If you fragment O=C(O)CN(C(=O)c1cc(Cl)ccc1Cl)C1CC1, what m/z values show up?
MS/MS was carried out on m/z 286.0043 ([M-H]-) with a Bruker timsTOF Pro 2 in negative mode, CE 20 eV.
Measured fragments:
Peak m/z | rel. int.
144.962 | 100
150.012 | 8
158.978 | 16
164.997 | 11
178.007 | 6
178.042 | 23
183.974 | 2
187.010 | 3
206.037 | 34
212.005 | 22
214.021 | 2
286.003 | 51
Ion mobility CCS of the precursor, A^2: 171.8
